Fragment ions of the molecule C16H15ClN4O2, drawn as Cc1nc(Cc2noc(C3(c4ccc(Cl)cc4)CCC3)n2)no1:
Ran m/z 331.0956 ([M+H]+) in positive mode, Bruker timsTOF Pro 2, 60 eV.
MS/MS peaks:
tall | 101.039 [C8H5+] 102.047 [C8H6+] 115.055 [C9H7+] 125.016 [C7H6Cl+] 129.071 [C10H9+] 130.078 [C10H10+] 137.016 [C8H6Cl+]
medium | 75.023 [C6H3+] 116.062 [C9H8+] 128.063 [C10H8+]
